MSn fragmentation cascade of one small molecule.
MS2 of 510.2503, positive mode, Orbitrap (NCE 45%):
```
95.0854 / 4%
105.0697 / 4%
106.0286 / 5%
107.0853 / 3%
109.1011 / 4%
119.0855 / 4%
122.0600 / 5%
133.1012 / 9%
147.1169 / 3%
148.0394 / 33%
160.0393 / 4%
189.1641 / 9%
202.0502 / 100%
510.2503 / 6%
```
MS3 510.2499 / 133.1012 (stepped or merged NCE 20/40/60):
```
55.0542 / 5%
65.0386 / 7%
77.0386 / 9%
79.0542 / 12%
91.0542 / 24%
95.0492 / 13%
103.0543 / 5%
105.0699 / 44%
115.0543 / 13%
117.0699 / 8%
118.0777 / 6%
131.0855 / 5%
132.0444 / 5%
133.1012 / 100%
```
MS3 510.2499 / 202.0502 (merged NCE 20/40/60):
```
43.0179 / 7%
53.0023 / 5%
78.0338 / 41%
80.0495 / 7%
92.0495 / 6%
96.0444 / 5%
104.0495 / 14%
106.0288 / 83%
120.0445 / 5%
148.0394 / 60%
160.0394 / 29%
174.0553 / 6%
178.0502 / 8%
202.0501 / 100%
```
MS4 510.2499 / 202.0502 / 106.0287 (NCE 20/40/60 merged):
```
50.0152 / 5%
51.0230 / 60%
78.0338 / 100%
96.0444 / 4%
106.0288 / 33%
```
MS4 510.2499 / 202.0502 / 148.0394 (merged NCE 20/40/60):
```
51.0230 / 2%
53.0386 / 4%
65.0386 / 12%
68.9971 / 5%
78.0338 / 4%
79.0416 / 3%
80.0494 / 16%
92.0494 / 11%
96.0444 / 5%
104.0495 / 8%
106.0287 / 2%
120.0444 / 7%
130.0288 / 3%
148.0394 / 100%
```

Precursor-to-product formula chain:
C29H36NO7+, minus C19H23NO7 gives C10H13+
C29H36NO7+, minus C18H28O4 gives C11H8NO3+, minus C3H2O gives C8H6NO2+
PRECURSOR_TYPE: [M+H]+
MolecularFormula: C29H35NO7
Molecular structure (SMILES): CC(=O)OCC1(C)C(OC(C)=O)CCC2(C)C3Cc4c(cc(-c5cccnc5)oc4=O)OC3(C)CCC12
Proper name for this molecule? Pyripyropene O
